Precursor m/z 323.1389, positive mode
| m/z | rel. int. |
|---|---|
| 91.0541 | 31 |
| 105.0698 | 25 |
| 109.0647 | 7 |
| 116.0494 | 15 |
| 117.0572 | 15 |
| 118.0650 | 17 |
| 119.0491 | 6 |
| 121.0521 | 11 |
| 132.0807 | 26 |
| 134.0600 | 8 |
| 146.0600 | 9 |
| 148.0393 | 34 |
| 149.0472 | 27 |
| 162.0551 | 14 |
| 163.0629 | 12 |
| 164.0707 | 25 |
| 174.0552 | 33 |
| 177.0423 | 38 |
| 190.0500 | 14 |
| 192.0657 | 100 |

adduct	[M+H]+
candidate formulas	C19H18N2O3 (-0.4 ppm), C13H19N6O2P (+2.8 ppm), C8H21ClF2N6O3 (-4.8 ppm); 23 CHNOPSFCl formulas within 5 ppm
formula	C19H18N2O3
fragments	192.0657 C10H10NO3+; 177.0423 C9H7NO3+; 174.0552 C10H8NO2+; 149.0472 C8H7NO2+; 148.0393 C8H6NO2+; 132.0807 C9H10N+; 105.0698 C8H9+; 91.0541 C7H7+
smiles	COc1ccc2c(c1OC)C(=O)N1N=C(c3ccc(C)cc3)CC21
name	6,7-dimethoxy-2-(4-methylphenyl)-3,3a-dihydro-8H-pyrazolo[5,1-a]isoindol-8-one
instrument	Orbitrap ID-X
collision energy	NCE 60
